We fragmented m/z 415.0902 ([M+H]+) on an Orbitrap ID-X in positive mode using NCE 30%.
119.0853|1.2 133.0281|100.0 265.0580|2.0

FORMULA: C21H13F3N2O4
FRAGMENTS: 133.0281 C8H5O2+
CLASS: Organoheterocyclic compounds > Benzofurans > Benzofuranones
SMILES: O1C(=O)c2ccccc2C1OC(=O)c1cccnc1Nc1cccc(C(F)(F)F)c1
NAME: Talniflumate
